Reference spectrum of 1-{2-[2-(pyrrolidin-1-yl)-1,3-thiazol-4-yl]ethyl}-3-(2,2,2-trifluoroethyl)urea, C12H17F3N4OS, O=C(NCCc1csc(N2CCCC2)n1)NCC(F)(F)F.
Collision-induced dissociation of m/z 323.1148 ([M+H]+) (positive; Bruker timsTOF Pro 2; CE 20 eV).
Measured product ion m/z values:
abundant [over 30%]: 181.0800 323.1152 [C12H18F3N4OS+]. less abundant [5 to 30%]: 198.1065 224.0857 [C10H14N3OS+] 169.0799 [C8H13N2S+] 183.0765.
